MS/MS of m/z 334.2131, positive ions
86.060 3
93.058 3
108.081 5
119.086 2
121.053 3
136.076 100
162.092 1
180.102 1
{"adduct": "[M+H]+", "neutral_mass": "333.2052", "formula": "C18H27N3O3", "fragments": "136.076 C8H10NO+, 108.081 C7H10N+", "smiles": "CCc1c(C(=O)N2CCC(C3CCC(C(N)=O)O3)CC2)ccn1C", "instrument": "Bruker timsTOF Pro 2", "collision_energy": "40 eV", "ccs": "175.9"}
